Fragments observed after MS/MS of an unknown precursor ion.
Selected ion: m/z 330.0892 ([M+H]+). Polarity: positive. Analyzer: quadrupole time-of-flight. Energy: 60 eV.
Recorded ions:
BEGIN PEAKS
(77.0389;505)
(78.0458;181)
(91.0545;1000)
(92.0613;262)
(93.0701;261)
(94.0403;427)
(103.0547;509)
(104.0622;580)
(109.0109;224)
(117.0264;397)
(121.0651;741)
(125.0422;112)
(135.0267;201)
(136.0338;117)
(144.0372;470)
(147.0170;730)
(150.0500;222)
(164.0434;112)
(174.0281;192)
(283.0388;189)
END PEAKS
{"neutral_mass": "329.0810", "precursor_ion": "C14H15F3N3OS+", "fragments": "147.0170 C5H2F3N2+, 103.0547 C8H7+, 91.0545 C7H7+", "diagnostic_ions": "91.0545 = benzyl/tropylium, 77.0389 = phenyl", "formula": "C14H14F3N3OS", "rdbe": "8", "groups": "aniline nitrogen, benzene ring, pyrimidine, trifluoromethyl", "smiles": "CC(Nc1nccc(C(F)(F)F)n1)c1ccc(S(C)=O)cc1"}
